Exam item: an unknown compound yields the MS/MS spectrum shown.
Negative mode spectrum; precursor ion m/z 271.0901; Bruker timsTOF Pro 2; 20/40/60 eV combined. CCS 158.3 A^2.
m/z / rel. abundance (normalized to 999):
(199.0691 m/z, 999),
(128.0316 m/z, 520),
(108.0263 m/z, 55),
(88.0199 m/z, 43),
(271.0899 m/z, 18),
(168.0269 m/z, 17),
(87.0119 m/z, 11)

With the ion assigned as [M-H]-, the free molecule has mass 271.0901 + 1.0073 = 272.0974.
28 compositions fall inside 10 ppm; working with C12H14F2N2O3 (+0.5 ppm; RDBE 6).
Fragments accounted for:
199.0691 C9H9F2N2O-, loss of C3H4O2
128.0316 C6H4F2N-, loss of C6H9NO3
Observed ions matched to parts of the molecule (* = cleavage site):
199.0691 *N(C)CC(=O)Nc1cc(F)cc(F)c1
128.0316 *Nc1cc(F)cc(F)c1
Name: 3-({[(3,5-difluorophenyl)carbamoyl]methyl}(methyl)amino)propanoic acid; Formula: C12H14F2N2O3; SMILES: CN(CCC(=O)O)CC(=O)Nc1cc(F)cc(F)c1
